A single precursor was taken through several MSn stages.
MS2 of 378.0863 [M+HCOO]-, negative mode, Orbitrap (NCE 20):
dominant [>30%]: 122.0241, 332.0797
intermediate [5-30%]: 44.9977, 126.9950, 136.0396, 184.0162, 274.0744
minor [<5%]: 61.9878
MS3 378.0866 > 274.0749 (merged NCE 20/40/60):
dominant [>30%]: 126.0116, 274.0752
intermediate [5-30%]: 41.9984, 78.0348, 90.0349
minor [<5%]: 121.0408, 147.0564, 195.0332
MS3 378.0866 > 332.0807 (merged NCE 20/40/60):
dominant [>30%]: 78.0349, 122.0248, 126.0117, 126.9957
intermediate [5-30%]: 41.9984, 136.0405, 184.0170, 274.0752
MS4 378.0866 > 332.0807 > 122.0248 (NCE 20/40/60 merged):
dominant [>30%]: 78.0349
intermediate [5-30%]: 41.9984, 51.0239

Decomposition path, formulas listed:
C17H17ClN3O5- -(CH2O2)-> C16H15ClN3O3-
Formula: C16H16ClN3O3
Smiles: O=C(COc1ccccc1Cl)NCCNC(=O)c1cccnc1
